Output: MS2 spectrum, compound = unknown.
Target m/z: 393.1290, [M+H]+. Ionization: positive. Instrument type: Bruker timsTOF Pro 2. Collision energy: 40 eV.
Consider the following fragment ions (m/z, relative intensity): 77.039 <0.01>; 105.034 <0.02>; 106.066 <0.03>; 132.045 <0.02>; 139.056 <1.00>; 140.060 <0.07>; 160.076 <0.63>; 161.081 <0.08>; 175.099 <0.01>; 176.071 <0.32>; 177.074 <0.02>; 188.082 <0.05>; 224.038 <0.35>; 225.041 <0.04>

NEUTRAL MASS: 392.1206
PRECURSOR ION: C19H22FN2O4S+
FRAGMENTS: 139.056 C8H8FO+; 106.066 C7H8N+
FORMULA: C19H21FN2O4S
RDBE: 10
SMILES: COc1ccc(CN(C)S(=O)(=O)c2ccc(N3CCCC3=O)cc2)cc1F
NAME: N-[(3-fluoro-4-methoxyphenyl)methyl]-N-methyl-4-(2-oxopyrrolidin-1-yl)benzene-1-sulfonamide
